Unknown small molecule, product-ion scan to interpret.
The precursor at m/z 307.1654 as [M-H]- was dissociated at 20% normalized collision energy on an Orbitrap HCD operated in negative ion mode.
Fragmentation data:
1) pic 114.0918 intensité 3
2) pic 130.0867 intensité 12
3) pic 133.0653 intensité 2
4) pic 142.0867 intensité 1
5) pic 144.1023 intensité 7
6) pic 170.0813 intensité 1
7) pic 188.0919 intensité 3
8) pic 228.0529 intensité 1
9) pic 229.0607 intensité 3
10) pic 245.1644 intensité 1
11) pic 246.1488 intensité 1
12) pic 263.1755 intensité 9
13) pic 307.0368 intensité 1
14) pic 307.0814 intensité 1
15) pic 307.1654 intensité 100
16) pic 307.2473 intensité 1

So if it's [M-H]-, the molecule itself is 307.1654 + 1.0073 = 308.1727 Da.
Tolerance 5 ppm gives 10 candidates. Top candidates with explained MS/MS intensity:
C11H25ClN6O2 -0.2 ppm, 55%
C10H25N6O3P +0.3 ppm, 62%
C9H21FN8O3 +2.0 ppm, 56%
C16H24N2O4 -3.0 ppm, 92%
C14H23F3N2O2 +4.9 ppm, 55%
Best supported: C16H24N2O4, mass error -3.0 ppm, RDBE 6.
Assign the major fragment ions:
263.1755 C15H23N2O2-, loss of carbon dioxide (CO2)
144.1023 C7H14NO2-, loss of C9H9NO2
130.0867 C6H12NO2-, loss of C10H11NO2
114.0918 C6H12NO-, loss of C10H11NO3
Portions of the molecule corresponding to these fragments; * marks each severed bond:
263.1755 *C(CC(C)C)NC(=O)C(O)C(N)Cc1ccccc1
144.1023 *C(CC(C)C)NC(=O)C(*)O
130.0867 *NC(CC(C)C)C(=O)O
In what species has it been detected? Streptomyces olivoreticuli, Streptomyces abikoensis
Matched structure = Bestatin, C16H24N2O4, CC(C)CC(NC(=O)C(O)C(N)Cc1ccccc1)C(=O)O
